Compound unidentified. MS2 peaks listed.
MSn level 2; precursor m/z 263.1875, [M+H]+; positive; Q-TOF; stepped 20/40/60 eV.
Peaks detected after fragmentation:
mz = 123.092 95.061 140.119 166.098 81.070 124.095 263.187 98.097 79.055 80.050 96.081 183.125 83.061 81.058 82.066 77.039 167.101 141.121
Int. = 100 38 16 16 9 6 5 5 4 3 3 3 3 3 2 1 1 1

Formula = C14H22N4O
Smiles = CC(Cc1cnn(C)c1)NC(=O)NC1CC2CC2C1
